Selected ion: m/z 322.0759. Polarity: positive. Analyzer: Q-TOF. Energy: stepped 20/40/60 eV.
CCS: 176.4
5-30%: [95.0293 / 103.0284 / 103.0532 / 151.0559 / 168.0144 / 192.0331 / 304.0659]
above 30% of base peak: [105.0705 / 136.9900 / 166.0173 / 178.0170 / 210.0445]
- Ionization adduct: [M+H]+
- Fragment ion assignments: 304.0659 C15H12ClFN3O+; 178.0170 C8H5ClN3+; 151.0559 C9H8FO+; 136.9900 C6H2ClN2+; 103.0532 C8H7+; 103.0284 C6H3N2+; 95.0293 C6H4F+
- Precursor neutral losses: H2O (water) to 304.0659
- Which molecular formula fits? C15H13ClFN3O2
- In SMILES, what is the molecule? N#Cc1cnc(NCC(O)COc2ccc(F)cc2)c(Cl)c1
- Compound: 5-chloro-6-{[3-(4-fluorophenoxy)-2-hydroxypropyl]amino}pyridine-3-carbonitrile
